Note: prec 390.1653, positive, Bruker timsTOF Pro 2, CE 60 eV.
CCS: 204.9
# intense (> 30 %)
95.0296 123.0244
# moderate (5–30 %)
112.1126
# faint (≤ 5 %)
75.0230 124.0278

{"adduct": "[M+H]+", "neutral_mass": "389.1573", "formula": "C20H24FN3O2S", "fragments": "123.0244 C7H4FO+, 112.1126 C7H14N+, 95.0296 C6H4F+", "groups": "amide; secondary amine; benzene ring; piperidine; thiophene; aryl fluoride", "name": "5-(3-fluorobenzamido)-3-methyl-N-[2-(piperidin-3-yl)ethyl]thiophene-2-carboxamide", "smiles": "Cc1cc(NC(=O)c2cccc(F)c2)sc1C(=O)NCCC1CCCNC1"}
